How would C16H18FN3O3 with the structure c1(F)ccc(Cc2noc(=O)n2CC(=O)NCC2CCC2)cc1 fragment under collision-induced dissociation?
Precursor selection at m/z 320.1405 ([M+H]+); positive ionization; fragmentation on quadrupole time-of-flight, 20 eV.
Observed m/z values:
abundant (>30%): 163.0675; 191.0623; 320.1419
less abundant (5-30%): 109.0458; 135.0492; 136.0563; 207.0571; 235.0521; 252.0788; 276.1506
low abundance (<5%): 124.0564; 190.0783; 208.0894; 234.0682
